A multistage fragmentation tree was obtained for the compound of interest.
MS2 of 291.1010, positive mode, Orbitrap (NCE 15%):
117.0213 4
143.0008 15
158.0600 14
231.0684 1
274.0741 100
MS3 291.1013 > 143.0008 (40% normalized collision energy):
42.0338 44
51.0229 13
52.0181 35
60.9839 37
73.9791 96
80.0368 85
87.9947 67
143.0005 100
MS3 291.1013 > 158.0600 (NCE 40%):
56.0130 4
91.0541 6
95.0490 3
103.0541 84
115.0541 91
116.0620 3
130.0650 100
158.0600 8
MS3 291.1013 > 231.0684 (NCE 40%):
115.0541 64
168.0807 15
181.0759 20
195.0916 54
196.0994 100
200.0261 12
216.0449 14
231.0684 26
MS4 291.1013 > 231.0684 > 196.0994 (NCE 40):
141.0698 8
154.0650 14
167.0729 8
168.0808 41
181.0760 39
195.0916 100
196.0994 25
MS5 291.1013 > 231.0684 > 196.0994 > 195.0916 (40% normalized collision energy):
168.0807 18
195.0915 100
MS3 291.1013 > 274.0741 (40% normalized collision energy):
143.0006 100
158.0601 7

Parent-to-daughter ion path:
C14H16ClN4O+ -(C9H12N2)-> C5H4ClN2O+
C14H16ClN4O+ -(C4H8ClN3)-> C10H8NO+
C14H16ClN4O+ -(CH4N2O)-> C13H12ClN2+ -(Cl)-> C13H12N2+ -(H)-> C13H11N2+
C14H16ClN4O+ -(H3N)-> C14H13ClN3O+
Note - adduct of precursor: [M+H]+. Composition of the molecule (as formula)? C14H15ClN4O. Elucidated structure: Cn1ncc(Cl)c1C(=O)NC1Cc2ccccc2C1N.
